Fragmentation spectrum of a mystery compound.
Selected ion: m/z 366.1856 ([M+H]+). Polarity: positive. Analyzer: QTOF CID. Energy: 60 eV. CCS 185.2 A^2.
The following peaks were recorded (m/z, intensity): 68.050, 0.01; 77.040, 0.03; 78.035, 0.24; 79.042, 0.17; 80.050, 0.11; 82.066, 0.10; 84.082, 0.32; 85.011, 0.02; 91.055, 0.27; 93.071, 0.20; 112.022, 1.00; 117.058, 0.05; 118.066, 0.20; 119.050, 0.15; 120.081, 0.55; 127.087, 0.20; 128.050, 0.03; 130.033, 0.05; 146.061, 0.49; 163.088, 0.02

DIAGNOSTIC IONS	91.055 = benzyl/tropylium; 84.082 = tetrahydropyridinium (piperidine type)
FORMULA	C18H27N3O3S
SMILES	CC(C)(C)S(=O)(=O)N1CCC(NC(=O)N2Cc3ccccc3C2)CC1
